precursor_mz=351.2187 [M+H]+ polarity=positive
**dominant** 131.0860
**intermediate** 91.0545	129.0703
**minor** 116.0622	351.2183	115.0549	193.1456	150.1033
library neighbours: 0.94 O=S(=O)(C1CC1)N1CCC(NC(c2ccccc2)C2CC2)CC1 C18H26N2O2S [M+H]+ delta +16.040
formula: C21H26N4O
fragments: 131.0860 C10H11+; 129.0703 C10H9+; 116.0622 C9H8+; 91.0545 C7H7+
smiles: C1CN(C(=O)C2(c3ccccc3C)CC2)CCCN1c1ccc(C)nn1
instrument: Bruker timsTOF Pro 2
collision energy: 40 eV
ccs: 177.8
